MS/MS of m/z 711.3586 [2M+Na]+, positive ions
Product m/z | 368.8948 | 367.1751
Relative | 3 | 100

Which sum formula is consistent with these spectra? C18H24N4O3
Total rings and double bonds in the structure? 9
Instrument: Bruker timsTOF Pro 2
Energy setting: 60 eV
Collision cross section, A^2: 261.7
